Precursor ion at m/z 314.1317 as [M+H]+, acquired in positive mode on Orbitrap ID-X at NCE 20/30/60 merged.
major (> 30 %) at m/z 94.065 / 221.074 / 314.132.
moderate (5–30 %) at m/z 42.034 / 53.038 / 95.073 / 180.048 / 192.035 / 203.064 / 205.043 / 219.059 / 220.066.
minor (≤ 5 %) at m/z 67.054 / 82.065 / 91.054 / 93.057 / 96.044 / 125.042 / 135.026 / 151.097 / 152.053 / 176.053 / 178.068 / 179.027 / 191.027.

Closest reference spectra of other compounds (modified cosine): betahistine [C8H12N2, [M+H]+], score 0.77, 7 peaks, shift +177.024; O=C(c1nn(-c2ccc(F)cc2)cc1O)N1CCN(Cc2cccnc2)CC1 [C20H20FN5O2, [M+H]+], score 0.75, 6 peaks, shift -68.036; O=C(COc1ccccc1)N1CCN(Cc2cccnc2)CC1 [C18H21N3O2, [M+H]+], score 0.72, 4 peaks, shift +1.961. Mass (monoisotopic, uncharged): 313.1249. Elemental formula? C17H19N3OS. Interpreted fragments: 221.074 C11H13N2OS+; 220.066 C11H12N2OS+; 205.043 C10H9N2OS+; 203.064 C11H11N2S+; 192.035 C9H8N2OS+; 95.073 C6H9N+; 94.065 C6H8N+; 53.038 C4H5+. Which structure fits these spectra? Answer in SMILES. Cc1ccc(C)n1-n1c(C)nc2sc3c(c2c1=O)CCCC3.
